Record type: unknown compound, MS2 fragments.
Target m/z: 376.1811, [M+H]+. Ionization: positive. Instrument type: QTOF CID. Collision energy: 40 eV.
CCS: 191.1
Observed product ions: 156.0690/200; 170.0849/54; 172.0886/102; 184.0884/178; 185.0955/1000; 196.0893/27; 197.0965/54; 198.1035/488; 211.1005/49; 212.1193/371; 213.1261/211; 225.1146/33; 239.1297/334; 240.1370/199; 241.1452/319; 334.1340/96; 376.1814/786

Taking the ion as [M+H]+, the neutral mass is 376.1811 - 1.0073 = 375.1738 Da.
Mass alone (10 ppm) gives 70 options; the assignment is C18H25N5O2S, error +2.5 ppm, RDBE 9.
Fragment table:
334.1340 C15H20N5O2S+, loss of propene (C3H6)
241.1452 C14H17N4+, loss of C4H9NO2S
239.1297 C14H15N4+, loss of C4H11NO2S
225.1146 C13H13N4+, loss of C5H13NO2S
212.1193 C13H14N3+, loss of C5H12N2O2S
198.1035 C12H12N3+, loss of C6H14N2O2S
184.0884 C11H10N3+, loss of C7H16N2O2S
172.0886 C10H10N3+, loss of C8H16N2O2S
156.0690 C10H8N2+, loss of C8H18N3O2S
Parts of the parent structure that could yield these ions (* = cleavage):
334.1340 *N(C)S(=O)(=O)N1CCN(c2ccnc(-c3ccccc3)n2)CC1
241.1452 *N1CCN(c2ccnc(-c3ccccc3)n2)CC1
239.1297 *N1CCN(c2ccnc(-c3ccccc3)n2)CC1
172.0886 *N(*)c1ccnc(-c2ccccc2)n1
Formula C18H25N5O2S - structure O=S(=O)(N1CCN(c2ccnc(-c3ccccc3)n2)CC1)N(C)C(C)C.
